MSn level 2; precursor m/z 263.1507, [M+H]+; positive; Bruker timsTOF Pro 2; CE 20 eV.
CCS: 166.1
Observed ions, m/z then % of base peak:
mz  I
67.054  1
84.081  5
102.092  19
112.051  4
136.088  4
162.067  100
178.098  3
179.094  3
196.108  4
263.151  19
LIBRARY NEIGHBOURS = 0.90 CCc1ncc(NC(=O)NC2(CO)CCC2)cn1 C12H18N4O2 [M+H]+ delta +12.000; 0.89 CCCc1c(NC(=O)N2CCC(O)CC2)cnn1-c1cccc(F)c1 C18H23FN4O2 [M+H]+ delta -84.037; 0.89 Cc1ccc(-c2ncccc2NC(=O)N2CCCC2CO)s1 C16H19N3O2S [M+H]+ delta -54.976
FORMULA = C13H18N4O2
PRECURSOR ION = C13H19N4O2+
FRAGMENTS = 162.067 C8H8N3O+; 102.092 C5H12NO+; 84.081 C5H10N+
SMILES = O=C(NCC1(CO)CC1)Nc1cnc(C2CC2)nc1
